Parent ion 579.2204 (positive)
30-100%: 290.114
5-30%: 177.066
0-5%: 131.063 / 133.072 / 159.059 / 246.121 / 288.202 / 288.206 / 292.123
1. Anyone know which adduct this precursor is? [2M+H]+
2. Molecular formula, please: C14H15N3O4
3. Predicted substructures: carboxylic acid; amide; pyridine; morpholine
4. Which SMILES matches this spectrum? O=C(O)C1COCCN1C(=O)Cc1c[nH]c2ncccc12
5. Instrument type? Bruker timsTOF Pro 2
6. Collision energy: stepped 20/40/60 eV
7. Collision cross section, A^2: 227.2
